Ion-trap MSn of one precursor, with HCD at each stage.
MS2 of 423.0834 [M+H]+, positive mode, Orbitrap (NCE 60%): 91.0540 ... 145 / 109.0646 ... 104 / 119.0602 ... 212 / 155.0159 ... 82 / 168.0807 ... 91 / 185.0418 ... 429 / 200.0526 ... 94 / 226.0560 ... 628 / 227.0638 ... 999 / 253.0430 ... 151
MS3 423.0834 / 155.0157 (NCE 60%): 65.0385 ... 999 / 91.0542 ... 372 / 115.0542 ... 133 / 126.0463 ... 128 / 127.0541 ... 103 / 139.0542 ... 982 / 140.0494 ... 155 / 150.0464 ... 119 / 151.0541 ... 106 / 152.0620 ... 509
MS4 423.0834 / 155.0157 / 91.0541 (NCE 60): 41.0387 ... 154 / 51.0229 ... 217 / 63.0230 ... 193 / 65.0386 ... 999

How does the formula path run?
C22H19N2O3S2+, minus C15H12N2OS gives C7H7O2S+, minus O2S gives C7H7+
Q: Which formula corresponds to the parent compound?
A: C22H18N2O3S2
Q: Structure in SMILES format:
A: Cc1ccc(S(=O)(=O)CC(=O)Nc2nc(-c3ccc4ccccc4c3)cs2)cc1
